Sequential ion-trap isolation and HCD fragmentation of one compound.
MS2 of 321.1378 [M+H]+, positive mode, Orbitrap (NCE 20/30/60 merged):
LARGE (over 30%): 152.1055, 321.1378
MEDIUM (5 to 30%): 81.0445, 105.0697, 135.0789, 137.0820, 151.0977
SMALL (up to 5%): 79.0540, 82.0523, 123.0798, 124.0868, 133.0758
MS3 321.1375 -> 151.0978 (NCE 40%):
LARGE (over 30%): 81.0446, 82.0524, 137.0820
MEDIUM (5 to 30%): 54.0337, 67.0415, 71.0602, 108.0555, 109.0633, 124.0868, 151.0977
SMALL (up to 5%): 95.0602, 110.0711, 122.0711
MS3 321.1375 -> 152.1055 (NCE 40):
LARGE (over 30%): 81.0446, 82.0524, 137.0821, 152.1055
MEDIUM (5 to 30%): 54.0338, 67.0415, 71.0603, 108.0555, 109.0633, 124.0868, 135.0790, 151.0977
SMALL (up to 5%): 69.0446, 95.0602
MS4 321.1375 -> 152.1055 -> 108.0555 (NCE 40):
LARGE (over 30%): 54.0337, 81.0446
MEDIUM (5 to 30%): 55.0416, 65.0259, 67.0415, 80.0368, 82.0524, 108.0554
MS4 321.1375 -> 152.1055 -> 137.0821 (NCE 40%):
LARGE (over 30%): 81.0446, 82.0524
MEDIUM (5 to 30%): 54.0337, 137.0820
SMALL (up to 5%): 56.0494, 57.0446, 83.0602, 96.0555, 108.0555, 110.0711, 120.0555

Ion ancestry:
C15H21N4O2S+ -(C8H10O2S)-> C7H11N4+
C15H21N4O2S+ -(C8H9O2S)-> C7H12N4+ -(C2H6N)-> C5H6N3+
C15H21N4O2S+ -(C8H9O2S)-> C7H12N4+ -(CH3)-> C6H9N4+
Q: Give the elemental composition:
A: C15H20N4O2S
Q: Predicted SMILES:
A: Cc1ccc(S(=O)(=O)NCc2ccnc(N(C)C)n2)cc1C
